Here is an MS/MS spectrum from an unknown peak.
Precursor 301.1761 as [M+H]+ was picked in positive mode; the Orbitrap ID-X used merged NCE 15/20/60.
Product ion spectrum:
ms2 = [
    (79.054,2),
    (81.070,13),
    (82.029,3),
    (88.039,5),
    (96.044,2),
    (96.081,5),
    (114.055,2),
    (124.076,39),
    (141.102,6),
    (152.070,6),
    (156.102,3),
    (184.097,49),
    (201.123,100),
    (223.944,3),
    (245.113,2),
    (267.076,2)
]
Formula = C14H24N2O5
Smiles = COC(=O)C(CC1CCCNC1=O)NC(=O)OC(C)(C)C
